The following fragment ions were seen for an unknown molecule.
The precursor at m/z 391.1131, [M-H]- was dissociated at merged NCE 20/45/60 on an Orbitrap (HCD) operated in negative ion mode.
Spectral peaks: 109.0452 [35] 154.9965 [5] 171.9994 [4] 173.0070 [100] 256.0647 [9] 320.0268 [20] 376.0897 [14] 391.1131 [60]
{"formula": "C19H21FN2O4S", "smiles": "c1cc(NS(=O)(=O)c2ccc(F)cc2C)cc2c1OCC(C)(C)C(=O)N2C"}
